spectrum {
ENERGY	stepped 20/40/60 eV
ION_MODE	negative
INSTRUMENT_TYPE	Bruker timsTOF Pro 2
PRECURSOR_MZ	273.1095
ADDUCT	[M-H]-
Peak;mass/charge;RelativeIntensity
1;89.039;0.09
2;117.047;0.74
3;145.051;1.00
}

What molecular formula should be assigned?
C12H14N6O2
Suggested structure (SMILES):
CNC(=O)NC(=O)CCn1nnc(-c2ccccc2)n1
